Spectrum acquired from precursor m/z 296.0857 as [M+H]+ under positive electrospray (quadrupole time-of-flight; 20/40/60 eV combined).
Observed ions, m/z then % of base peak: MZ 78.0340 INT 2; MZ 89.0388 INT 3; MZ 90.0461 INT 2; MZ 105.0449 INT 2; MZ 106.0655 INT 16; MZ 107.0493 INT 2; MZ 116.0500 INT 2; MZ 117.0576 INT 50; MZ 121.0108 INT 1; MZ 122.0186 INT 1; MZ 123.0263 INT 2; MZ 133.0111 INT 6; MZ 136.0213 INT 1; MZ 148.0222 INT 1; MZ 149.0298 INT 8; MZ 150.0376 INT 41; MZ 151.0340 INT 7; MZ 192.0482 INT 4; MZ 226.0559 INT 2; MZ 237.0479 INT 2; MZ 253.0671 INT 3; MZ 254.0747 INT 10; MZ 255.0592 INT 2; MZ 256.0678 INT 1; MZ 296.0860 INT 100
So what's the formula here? C16H13N3OS. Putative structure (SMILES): CC(=O)Nc1ccc(-c2csc(-c3ccccn3)n2)cc1.
